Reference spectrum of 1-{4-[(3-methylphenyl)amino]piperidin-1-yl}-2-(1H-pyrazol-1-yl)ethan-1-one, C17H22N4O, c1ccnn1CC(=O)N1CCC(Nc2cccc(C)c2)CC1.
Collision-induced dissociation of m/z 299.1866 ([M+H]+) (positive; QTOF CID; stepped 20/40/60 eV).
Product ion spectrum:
strong [>30%] | 299.188,216.114,192.114,138.067,81.045
medium [5-30%] | 281.177,180.114,109.040,108.081,96.081,84.081
weak [<5%] | 191.155,124.076,120.081,93.058,82.066
Ion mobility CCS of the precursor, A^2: 167.1
